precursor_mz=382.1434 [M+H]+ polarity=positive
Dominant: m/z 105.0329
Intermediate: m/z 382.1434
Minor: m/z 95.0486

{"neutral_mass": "381.1365", "candidate_formulas": "C9H25ClFN7O4S (0.0 ppm), C12H26F2NO8P (-0.8 ppm), C25H19NO3 (-1.0 ppm), C10H26ClF2N7S2 (+3.6 ppm); 57 CHNOPSFCl formulas within 5 ppm", "formula": "C25H19NO3", "fragments": "105.0329 C7H5O+", "diagnostic_ions": "105.0329 = benzoyl", "smiles": "O=C(Oc1c(-c2ccccc2)c(=O)n2c3c(cccc13)CCC2)c1ccccc1", "instrument": "Orbitrap ID-X", "collision_energy": "30% (normalized)"}
